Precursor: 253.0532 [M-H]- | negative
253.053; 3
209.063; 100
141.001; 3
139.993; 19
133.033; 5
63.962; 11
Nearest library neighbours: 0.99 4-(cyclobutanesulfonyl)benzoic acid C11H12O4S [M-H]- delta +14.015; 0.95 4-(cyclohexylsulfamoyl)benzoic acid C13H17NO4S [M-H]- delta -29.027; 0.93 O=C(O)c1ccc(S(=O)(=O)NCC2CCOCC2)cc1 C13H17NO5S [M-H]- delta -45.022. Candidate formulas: C5H9ClF2N8 (-0.8 ppm), C6H15N4O3PS (+0.9 ppm), C9H12F2O6 (+1.1 ppm), C12H14O4S (-3.2 ppm); 11 CHNOPSFCl formulas within 5 ppm. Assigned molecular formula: C12H14O4S. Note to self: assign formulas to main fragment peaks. 209.063 C11H13O2S-; 139.993 C6H4O2S-; 63.962 O2S-. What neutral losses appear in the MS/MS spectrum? CO2 (carbon dioxide) to 209.063. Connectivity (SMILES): O=C(O)c1ccc(S(=O)(=O)C2CCCC2)cc1. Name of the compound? 4-(cyclopentanesulfonyl)benzoic acid. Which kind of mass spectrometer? Orbitrap ID-X. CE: 30% (normalized).
